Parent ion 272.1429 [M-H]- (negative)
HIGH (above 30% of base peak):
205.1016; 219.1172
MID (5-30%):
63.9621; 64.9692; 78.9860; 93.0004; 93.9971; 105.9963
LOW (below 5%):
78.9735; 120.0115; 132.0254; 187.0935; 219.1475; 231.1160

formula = C12H23N3O2S
fragments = 219.1172 C9H19N2O2S-, 205.1016 C8H17N2O2S-, 105.9963 C2H4NO2S-
smiles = CC(CN1CCCCC1)NS(=O)(=O)CCCC#N
instrument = Bruker timsTOF Pro 2
collision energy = 40 eV
ccs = 166.6
